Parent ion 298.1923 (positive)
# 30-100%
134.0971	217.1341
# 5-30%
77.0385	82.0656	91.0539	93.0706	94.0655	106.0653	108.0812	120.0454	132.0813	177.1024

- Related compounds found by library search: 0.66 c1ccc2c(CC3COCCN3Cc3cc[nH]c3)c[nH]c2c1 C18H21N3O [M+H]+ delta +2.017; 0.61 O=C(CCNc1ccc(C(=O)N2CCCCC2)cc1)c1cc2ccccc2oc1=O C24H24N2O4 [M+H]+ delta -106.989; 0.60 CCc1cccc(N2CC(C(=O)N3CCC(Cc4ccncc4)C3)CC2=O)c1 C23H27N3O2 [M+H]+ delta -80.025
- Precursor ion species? [M+H]+
- Possible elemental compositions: C18H23N3O (+3.1 ppm), C8H24FN9S (-3.1 ppm), C10H27N5O3S (+5.3 ppm); 14 CHNOPSFCl formulas within 10 ppm
- Elemental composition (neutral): C18H23N3O
- Which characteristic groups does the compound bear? amide, tertiary amine, benzene ring, pyrrolidine
- Structural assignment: Cn1cccc1C1CCCN1CCC(=O)Nc1ccccc1
- What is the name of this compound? 3-[2-(1-methyl-1H-pyrrol-2-yl)pyrrolidin-1-yl]-N-phenylpropanamide
- Instrument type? Bruker timsTOF Pro 2
- Energy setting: stepped 20/40/60 eV
- CCS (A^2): 173.1
